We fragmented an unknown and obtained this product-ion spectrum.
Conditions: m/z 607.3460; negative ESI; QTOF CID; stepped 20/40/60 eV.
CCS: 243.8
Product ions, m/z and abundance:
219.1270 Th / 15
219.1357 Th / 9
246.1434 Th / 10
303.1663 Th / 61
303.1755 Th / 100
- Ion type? [2M-H]-
- Identify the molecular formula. C13H20N8O
- What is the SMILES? COCc1n[nH]c(C2CN(c3nnnn3C)CC2C2CC2)n1
